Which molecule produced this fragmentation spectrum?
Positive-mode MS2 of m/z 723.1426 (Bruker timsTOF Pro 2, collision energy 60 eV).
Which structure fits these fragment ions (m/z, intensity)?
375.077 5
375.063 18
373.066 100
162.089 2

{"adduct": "[2M+Na]+", "formula": "C16H18N2O3S2", "smiles": "C(=O)(c1cnc(-c2cccs2)s1)N1CCCCC1CCC(=O)O"}
